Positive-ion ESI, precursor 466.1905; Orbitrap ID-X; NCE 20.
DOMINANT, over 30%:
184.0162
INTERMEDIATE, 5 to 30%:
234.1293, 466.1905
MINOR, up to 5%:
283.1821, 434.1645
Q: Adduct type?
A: [M+H]+
Q: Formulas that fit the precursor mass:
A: C23H29ClFN3O4 (+0.3 ppm), C25H33Cl2NO3 (-1.1 ppm), C21H33F2NO4S2 (+2.8 ppm), C21H34ClFNO5P (-3.2 ppm); 107 CHNOPSFCl formulas within 5 ppm
Q: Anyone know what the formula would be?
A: C23H29ClFN3O4
Q: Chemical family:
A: Benzoic acids and derivatives
Q: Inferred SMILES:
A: C(COc1ccc(F)cc1)CN1CCC(NC(=O)c2cc(Cl)c(N)cc2OC)C(OC)C1
Q: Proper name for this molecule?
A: cisapride
